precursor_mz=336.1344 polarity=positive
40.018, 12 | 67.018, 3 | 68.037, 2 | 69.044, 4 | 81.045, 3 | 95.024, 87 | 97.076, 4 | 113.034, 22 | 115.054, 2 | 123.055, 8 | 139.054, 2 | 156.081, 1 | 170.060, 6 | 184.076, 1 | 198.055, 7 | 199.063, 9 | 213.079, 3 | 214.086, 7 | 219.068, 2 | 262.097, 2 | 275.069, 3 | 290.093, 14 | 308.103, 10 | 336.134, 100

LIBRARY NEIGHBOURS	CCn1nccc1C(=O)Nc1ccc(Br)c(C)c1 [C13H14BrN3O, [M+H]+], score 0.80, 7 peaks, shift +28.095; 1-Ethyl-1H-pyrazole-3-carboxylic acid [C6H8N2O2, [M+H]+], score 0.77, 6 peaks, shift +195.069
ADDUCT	[M+H]+
NEUTRAL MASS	335.1270
FORMULA	C19H17N3O3
FRAGMENTS	308.103 C17H14N3O3+, 290.093 C17H12N3O2+, 95.024 C4H3N2O+
SMILES	CCn1nccc1C(=O)Nc1cc2oc3ccccc3c2cc1OC
INSTRUMENT	Orbitrap ID-X, MSn scans merged into one pseudo-MS2
COLLISION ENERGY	stepped or merged NCE 20/30/40/45/60
